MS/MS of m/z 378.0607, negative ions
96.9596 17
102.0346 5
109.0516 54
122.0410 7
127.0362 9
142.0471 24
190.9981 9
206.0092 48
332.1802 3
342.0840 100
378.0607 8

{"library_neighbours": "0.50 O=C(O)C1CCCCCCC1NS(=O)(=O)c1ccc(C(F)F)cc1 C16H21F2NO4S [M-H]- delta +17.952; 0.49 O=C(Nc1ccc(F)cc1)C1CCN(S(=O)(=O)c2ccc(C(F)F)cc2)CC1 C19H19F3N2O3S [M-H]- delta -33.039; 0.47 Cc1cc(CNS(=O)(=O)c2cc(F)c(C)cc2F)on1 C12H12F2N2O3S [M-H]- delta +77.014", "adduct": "[M+Cl]-", "neutral_mass": "343.0915", "formula": "C13H15F2N5O2S", "fragments": "342.0840 C13H14F2N5O2S-; 206.0092 C7H6F2NO2S-; 190.9981 C7H5F2O2S-; 127.0362 C7H5F2-; 109.0516 C4H5N4-", "neutral_losses": "ClH (hydrogen chloride) to 342.0840", "smiles": "S(=O)(=O)(c1cccc(C(F)F)c1)N1CCN(c2ncn[nH]2)CC1", "instrument": "Orbitrap ID-X", "collision_energy": "stepped or merged NCE 15/20/60"}
